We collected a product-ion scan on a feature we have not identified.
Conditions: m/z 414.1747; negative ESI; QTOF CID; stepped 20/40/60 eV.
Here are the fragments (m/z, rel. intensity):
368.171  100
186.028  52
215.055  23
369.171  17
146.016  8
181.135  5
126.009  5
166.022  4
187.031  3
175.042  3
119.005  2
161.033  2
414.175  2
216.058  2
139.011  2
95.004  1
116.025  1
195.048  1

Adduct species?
[M+HCOO]-
What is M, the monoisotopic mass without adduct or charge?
369.1776
The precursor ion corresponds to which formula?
C18H23F3N5O3-
Main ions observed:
368.171 C17H21F3N5O-, 215.055 C8H6F3N4-, 186.028 C7H3F3N3-
Formula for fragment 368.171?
C17H21F3N5O-
Loss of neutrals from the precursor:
CH2O2 (formic acid from the adduct) to 368.171
Give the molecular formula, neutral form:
C17H22F3N5O
Q: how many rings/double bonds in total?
8
What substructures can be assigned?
urea; pyridine; trifluoromethyl
Identify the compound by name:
3-[(1-propylcyclobutyl)methyl]-1-{[6-(trifluoromethyl)-[1,2,4]triazolo[4,3-a]pyridin-3-yl]methyl}urea
What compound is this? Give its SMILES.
CCCC1(CNC(=O)NCc2nnc3ccc(C(F)(F)F)cn23)CCC1
